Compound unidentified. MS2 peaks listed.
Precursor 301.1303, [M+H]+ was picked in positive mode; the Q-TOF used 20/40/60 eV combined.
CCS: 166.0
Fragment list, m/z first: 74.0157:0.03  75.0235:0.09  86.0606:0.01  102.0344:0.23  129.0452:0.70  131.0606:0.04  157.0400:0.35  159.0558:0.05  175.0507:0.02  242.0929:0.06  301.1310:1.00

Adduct [M+H]+ -> M = 301.1303 - 1.0073 = 300.1230 Da
37 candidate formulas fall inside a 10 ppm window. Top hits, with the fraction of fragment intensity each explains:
C15H16N4O3 +2.6 ppm, 100%
C13H13FN8 -5.7 ppm, 69%
C9H17N8O2P +6.0 ppm, 78%
C15H16F4N2 -6.5 ppm, 69%
C10H14F2N8O -9.5 ppm, 73%
Fragment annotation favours C15H16N4O3, with a +2.6 ppm error and RDBE of 10.
Annotated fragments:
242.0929 C13H12N3O2+, loss of C2H5NO
159.0558 C9H7N2O+, loss of C6H10N2O2
157.0400 C9H5N2O+, loss of C6H12N2O2
131.0606 C8H7N2+, loss of C7H10N2O3
129.0452 C8H5N2+, loss of C7H12N2O3
We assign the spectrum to N-methyl-4-(1,6-naphthyridine-4-carbonyl)morpholine-2-carboxamide, formula C15H16N4O3, SMILES C1COC(C(=O)NC)CN1C(=O)c1ccnc2ccncc12.
